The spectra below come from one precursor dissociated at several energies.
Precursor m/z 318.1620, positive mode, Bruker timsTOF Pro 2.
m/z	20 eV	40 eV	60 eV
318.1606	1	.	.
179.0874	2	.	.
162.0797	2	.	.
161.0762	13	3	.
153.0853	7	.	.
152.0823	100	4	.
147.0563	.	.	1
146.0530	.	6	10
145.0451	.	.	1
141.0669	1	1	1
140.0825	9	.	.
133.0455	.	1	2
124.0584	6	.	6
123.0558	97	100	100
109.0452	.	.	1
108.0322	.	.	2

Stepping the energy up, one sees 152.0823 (C7H10N3O+) lose its lead to 123.0558 (C6H7N2O+).
Adduct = [M+H]+
Formula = C17H20FN3O2
Smiles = CCc1cc(C(=O)NCC2CCOC2c2ccc(F)cc2)[nH]n1
